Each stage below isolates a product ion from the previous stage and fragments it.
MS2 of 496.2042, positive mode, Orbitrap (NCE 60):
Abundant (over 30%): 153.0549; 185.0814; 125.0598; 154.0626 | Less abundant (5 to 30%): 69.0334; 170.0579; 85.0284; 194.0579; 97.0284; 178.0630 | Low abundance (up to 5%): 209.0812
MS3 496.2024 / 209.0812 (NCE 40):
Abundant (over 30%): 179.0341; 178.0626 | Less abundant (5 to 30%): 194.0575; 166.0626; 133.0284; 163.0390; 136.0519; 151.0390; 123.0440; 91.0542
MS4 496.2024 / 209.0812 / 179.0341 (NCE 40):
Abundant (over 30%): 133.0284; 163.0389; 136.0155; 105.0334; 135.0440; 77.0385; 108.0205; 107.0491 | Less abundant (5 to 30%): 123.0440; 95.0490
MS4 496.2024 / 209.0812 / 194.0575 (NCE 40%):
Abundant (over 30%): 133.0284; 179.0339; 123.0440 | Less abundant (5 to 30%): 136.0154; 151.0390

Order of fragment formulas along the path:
C20H34NO13+, minus C9H21NO9 gives C11H13O4+, minus C2H6 gives C9H7O4+
C20H34NO13+, minus C9H21NO9 gives C11H13O4+, minus CH3 gives C10H10O4+
{"adduct": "[M+NH4]+", "formula": "C20H30O13", "class": "Organooxygen compounds / Carbohydrates and carbohydrate conjugates", "smiles": "COc1cc(OC2OC(COC3OCC(O)(CO)C3O)C(O)C(O)C2O)cc(OC)c1OC", "name": "Kelampayoside A", "reported_from": "Nauclea orientalis, Betula maximowicziana, Betula ermanii and 2 more"}
